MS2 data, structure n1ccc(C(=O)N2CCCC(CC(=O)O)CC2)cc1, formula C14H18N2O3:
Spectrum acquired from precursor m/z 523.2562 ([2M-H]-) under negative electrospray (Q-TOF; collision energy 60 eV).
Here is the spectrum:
78.036: 89%; 121.040: 4%; 134.048: 8%; 138.092: 5%; 217.135: 100%; 261.125: 23%
